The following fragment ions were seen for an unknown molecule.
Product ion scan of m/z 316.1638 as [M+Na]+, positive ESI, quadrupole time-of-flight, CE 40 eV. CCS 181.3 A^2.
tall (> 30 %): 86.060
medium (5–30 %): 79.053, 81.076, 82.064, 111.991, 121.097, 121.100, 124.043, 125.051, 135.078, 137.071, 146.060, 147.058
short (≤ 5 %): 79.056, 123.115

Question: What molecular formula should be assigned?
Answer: C15H23N3O3
Question: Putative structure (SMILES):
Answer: C1OCCN(C(=O)CCC2CCCCC2)C1c1ncon1
